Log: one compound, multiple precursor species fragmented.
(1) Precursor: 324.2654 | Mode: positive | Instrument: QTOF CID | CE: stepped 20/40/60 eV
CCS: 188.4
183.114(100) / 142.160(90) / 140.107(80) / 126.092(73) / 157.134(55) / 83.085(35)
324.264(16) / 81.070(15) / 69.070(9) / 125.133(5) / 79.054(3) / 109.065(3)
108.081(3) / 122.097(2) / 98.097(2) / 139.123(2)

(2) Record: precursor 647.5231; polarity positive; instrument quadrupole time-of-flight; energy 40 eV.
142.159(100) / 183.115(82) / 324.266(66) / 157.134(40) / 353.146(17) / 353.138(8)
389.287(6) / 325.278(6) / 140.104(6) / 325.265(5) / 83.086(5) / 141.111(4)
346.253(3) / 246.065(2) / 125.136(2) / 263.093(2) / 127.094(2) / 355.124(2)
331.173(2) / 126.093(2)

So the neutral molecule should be 323.2581 from 324.2654 as [M+H]+; 323.2579 from 647.5231 as [2M+H]+.
formula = C18H33N3O2
fragments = from the [M+H]+ precursor, 183.114 C9H15N2O2+; 157.134 C8H17N2O+; 142.160 C9H20N+; 140.107 C8H14NO+; 126.092 C7H12NO+
smiles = CCC1CCCCC1CNC(=O)NC1CCC(C(=O)NC)CC1
